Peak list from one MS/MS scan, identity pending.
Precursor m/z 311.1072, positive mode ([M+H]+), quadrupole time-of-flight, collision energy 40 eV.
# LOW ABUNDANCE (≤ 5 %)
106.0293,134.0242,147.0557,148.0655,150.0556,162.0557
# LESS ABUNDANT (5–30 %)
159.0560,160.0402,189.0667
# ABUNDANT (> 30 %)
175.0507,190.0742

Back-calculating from [M+H]+, 311.1072 - 1.0073 yields a neutral mass of 310.0999 Da.
56 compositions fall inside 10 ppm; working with C14H18N2O4S (+3.9 ppm; RDBE 7).
Going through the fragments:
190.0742 C10H10N2O2+, loss of C4H9O2S
189.0667 C10H9N2O2+, loss of C4H10O2S
175.0507 C9H7N2O2+, loss of C5H12O2S
160.0402 C9H6NO2+, loss of C5H13NO2S
159.0560 C9H7N2O+, loss of C5H12O3S
147.0557 C8H7N2O+, loss of C6H12O3S
Each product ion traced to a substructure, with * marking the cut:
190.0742 *Cc1nc2ccc(OC)cc2c(=O)[nH]1
189.0667 *Cc1nc2ccc(OC)cc2c(=O)[nH]1
175.0507 *c1nc2ccc(OC)cc2c(=O)[nH]1
159.0560 *Cc1nc2ccc(*)cc2c(=O)[nH]1
Compound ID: 2-[(butane-1-sulfonyl)methyl]-6-methoxy-3,4-dihydroquinazolin-4-one; molecular formula C14H18N2O4S; SMILES CCCCS(=O)(=O)Cc1nc2ccc(OC)cc2c(=O)[nH]1
